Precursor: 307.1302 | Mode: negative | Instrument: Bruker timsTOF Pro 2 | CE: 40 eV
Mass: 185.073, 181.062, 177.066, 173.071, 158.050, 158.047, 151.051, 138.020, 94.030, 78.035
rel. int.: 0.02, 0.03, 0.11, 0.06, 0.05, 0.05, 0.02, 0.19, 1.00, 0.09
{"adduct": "[M-H]-", "candidate_formulas": "C15H20N2O5 (+0.8 ppm), C10H21ClN6O3 (+3.6 ppm), C18H19F3O (-4.3 ppm); 32 CHNOPSFCl formulas within 10 ppm", "formula": "C15H20N2O5", "fragments": "177.066 C9H9N2O2-; 173.071 C10H9N2O-; 138.020 C6H4NO3-; 94.030 C5H4NO-; 78.035 C5H4N-", "name": "2-{4-[3-(propan-2-yloxy)pyridine-2-carbonyl]morpholin-2-yl}acetic acid", "smiles": "CC(C)Oc1cccnc1C(=O)N1CCOC(CC(=O)O)C1"}
